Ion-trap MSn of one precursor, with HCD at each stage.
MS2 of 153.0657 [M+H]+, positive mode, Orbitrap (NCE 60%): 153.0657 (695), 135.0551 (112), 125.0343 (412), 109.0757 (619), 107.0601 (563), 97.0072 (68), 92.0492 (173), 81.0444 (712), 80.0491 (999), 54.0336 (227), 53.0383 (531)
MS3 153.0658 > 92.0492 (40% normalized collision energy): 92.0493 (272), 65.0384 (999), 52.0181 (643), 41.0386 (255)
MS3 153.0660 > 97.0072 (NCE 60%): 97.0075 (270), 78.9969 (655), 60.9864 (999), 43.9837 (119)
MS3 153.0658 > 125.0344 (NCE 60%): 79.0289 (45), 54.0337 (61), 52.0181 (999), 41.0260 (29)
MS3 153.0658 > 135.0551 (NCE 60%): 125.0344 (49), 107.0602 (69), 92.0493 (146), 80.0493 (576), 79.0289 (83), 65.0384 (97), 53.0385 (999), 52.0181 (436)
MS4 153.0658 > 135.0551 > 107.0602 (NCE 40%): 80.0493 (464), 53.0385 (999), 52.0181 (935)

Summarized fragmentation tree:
C7H9N2O2+ -(CH3NO2)-> C6H6N+
C7H9N2O2+ -(C2H4)-> C5H5N2O2+
C7H9N2O2+ -(H2O)-> C7H7N2O+ -(CO)-> C6H7N2+
formula	C7H8N2O2
smiles	c1(C(=O)O)cnc2n1CCC2
